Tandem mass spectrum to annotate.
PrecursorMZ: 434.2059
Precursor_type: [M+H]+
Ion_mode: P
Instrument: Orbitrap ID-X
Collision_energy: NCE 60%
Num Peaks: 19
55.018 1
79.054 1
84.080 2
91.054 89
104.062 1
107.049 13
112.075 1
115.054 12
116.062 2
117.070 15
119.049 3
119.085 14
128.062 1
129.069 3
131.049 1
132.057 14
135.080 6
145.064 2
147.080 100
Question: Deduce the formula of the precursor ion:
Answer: C25H28N3O4+
Question: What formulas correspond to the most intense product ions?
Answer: 147.080 C10H11O+; 117.070 C9H9+; 91.054 C7H7+
Question: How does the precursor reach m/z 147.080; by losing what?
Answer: C15H17N3O3
Question: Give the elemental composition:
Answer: C25H27N3O4
Question: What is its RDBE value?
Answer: 14
Question: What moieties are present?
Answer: amide, methoxy, benzene ring, piperidine
Question: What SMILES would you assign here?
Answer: c1(OC)cccc(-c2nc(C3CCCN(C(=O)C4(c5ccc(OC)cc5)CC4)C3)no2)c1
Question: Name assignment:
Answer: 3-[5-(3-METHOXYPHENYL)-1,2,4-OXADIAZOL-3-YL]-1-[1-(4-METHOXYPHENYL)CYCLOPROPANECARBONYL]PIPERIDINE
